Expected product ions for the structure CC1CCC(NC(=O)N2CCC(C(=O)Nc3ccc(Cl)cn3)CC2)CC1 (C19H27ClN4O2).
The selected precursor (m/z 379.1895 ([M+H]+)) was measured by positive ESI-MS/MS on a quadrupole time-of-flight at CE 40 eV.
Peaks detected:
Peak: 84.0813 / 0.28
Peak: 94.0659 / 0.05
Peak: 110.0614 / 0.05
Peak: 112.0766 / 1.00
Peak: 129.0224 / 0.17
Peak: 138.0553 / 0.03
Peak: 155.0017 / 0.09
Peak: 223.0639 / 0.03
Peak: 240.0899 / 0.03
Peak: 266.0690 / 0.07
Collision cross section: 190.4
